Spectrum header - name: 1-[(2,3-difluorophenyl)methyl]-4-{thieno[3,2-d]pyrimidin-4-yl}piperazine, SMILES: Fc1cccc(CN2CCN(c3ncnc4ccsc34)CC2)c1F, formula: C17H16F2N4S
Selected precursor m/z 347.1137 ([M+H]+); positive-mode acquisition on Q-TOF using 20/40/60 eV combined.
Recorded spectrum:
    (110.0063,0.03)
    (127.0357,0.12) (C7H5F2+)
    (134.0064,0.03)
    (136.0094,0.16) (C6H4N2S+)
    (137.0171,0.19) (C6H5N2S+)
    (138.0161,0.03) (C7H2F2N+)
    (150.0250,0.03)
    (151.0328,0.19)
    (152.0312,0.04) (C8H4F2N+)
    (164.0284,0.14) (C7H6N3S+)
    (165.0356,0.19) (C7H7N3S+)
    (178.0438,0.29) (C8H8N3S+)
    (187.0982,0.02)
    (192.0586,0.02) (C9H10N3S+)
    (211.1046,0.03) (C11H13F2N2+)
    (219.0700,0.02) (C10H11N4S+)
    (347.1145,1.00) (C17H17F2N4S+)
Ion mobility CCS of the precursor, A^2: 180.3
